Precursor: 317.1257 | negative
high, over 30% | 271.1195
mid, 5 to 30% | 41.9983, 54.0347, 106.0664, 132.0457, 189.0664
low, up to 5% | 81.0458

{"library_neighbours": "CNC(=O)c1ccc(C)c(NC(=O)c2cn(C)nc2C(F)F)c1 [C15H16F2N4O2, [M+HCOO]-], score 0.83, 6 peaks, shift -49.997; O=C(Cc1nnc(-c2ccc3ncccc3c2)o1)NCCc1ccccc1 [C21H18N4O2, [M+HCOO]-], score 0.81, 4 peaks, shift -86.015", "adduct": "[M+HCOO]-", "formula": "C14H16N4O2", "groups": "amide, benzene ring, pyrazole", "name": "1-methyl-N-[2-methyl-5-(methylcarbamoyl)phenyl]-1H-pyrazole-5-carboxamide", "smiles": "CNC(=O)c1ccc(C)c(NC(=O)c2ccnn2C)c1", "instrument": "Orbitrap ID-X", "collision_energy": "merged NCE 15/20/60"}
